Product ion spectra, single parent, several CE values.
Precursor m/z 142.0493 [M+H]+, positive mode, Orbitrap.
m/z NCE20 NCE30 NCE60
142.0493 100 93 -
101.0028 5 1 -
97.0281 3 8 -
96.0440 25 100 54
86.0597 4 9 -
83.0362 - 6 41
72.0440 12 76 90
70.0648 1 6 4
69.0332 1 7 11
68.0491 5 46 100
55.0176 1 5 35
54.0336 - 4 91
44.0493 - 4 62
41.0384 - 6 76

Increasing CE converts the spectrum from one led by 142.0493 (C6H8NO3+) to one led by 68.0491 (C4H6N+).
Assigned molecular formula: C6H7NO3
Structure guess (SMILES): O=C(O)CCc1cnco1
Library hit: 3-(1,3-oxazol-5-yl)propanoic acid
